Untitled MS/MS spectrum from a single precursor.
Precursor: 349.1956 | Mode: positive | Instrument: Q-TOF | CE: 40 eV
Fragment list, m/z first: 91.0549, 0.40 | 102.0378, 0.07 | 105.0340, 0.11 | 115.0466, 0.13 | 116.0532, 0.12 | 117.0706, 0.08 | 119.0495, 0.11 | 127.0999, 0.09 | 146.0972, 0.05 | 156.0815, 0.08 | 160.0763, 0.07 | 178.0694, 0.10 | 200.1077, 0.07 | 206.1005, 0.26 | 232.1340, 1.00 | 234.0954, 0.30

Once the [M+H]+ adduct is accounted for, M = 349.1956 - 1.0073 = 348.1883 Da.
The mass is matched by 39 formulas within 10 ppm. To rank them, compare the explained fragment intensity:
C19H28N2O2S +3.4 ppm, 100%
C12H25FN8OS +7.8 ppm, 95%
C19H25FN2O3 +9.8 ppm, 86%
C19H28N2O2S accounts for the largest share of fragment intensity and is selected (+3.4 ppm, RDBE 7).
Interpreting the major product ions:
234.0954 C13H16NOS+, loss of C6H13NO
232.1340 C14H18NO2+, loss of C5H11NS
206.1005 C12H16NS+, loss of C7H13NO2
115.0466 C5H9NS+, loss of C14H20NO2
91.0549 C7H7+, loss of C12H22N2O2S; benzyl/tropylium
We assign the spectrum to (1-{[4-(1,4-thiazepane-4-carbonyl)phenyl]methyl}piperidin-4-yl)methanol, formula C19H28N2O2S, SMILES O=C(c1ccc(CN2CCC(CO)CC2)cc1)N1CCCSCC1.
